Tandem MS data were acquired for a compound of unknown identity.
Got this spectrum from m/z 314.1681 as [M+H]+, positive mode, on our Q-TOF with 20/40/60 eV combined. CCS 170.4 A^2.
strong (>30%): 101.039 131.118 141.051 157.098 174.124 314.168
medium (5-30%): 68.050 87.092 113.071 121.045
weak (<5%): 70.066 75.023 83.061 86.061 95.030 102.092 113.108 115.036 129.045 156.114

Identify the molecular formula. C15H21F2N3O2. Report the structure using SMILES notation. CC(NC(=O)N1CC(O)C(N(C)C)C1)c1ccc(F)cc1F.
